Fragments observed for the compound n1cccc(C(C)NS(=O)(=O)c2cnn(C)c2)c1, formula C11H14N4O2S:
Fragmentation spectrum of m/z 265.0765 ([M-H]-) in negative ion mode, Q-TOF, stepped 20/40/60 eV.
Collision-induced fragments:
- + (0-5%): 250.053 [C10H10N4O2S-], 78.035 [C5H4N-]
- ++ (5-30%): 186.033 [C6H8N3O2S-]
- +++ (30-100%): 265.077 [C11H13N4O2S-], 145.008 [C4H5N2O2S-], 81.046 [C4H5N2-]
